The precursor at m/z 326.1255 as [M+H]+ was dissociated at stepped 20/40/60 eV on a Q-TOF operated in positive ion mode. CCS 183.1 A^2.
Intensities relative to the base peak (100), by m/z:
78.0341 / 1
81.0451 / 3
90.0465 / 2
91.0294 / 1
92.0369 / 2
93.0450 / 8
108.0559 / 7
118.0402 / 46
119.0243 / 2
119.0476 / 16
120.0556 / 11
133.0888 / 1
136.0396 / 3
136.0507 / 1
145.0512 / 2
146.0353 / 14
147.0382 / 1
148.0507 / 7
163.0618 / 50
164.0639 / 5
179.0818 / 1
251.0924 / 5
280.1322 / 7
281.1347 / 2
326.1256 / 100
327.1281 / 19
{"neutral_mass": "325.1175", "formula": "C16H15N5O3", "precursor_ion": "C16H16N5O3+", "fragments": "280.1322 C16H16N4O+; 163.0618 C7H7N4O+; 146.0353 C7H4N3O+; 120.0556 C6H6N3+; 118.0402 C6H4N3+", "neutral_losses": "NO2 (a nitro radical) to 280.1322", "groups": "amide, nitro, benzene ring, pyridine", "smiles": "CCC(NC(=O)c1ccc2nncn2c1)c1cccc([N+](=O)[O-])c1"}
